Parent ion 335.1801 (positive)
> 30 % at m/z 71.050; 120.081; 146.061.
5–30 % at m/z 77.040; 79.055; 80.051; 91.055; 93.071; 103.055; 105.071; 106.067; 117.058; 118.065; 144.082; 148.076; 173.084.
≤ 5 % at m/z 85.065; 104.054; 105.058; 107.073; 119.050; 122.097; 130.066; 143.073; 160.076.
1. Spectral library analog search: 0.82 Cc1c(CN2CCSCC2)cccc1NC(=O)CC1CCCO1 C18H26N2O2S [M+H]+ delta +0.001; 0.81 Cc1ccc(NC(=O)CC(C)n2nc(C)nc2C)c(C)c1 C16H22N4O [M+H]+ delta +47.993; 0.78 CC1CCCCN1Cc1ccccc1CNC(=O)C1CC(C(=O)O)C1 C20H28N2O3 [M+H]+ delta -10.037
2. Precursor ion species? [M+H]+
3. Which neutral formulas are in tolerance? C15H25ClF2N4 (-2.3 ppm), C18H26N2O2S (+4.0 ppm), C16H28FO4P (+5.7 ppm); 36 CHNOPSFCl formulas within 10 ppm
4. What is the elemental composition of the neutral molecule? C18H26N2O2S
5. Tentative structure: Cc1ccc(CN2CCSCC2)cc1NC(=O)CC1CCCO1
6. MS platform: Bruker timsTOF Pro 2
7. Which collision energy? 60 eV
8. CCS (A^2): 185.7
